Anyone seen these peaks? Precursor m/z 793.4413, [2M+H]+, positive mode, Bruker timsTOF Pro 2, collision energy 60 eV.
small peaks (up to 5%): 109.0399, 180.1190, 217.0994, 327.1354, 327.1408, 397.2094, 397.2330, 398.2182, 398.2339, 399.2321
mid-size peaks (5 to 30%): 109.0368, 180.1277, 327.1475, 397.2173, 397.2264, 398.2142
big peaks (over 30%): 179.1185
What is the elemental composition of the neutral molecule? C22H28N4O3. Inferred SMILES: CCC(CC)n1nc(C(=O)N2CCc3c(cccc3N3CCOC3=O)C2)cc1C.
